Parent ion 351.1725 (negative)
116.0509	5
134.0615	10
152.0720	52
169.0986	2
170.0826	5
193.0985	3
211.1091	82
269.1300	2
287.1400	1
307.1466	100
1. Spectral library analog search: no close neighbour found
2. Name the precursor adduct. [M-H]-
3. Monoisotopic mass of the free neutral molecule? 352.1798
4. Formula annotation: C18H25FN2O4
5. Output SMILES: CC(O)C(NC(=O)C1CCCC1)C(=O)NCC(O)c1ccccc1F
6. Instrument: Orbitrap ID-X
7. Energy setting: 20% (normalized)
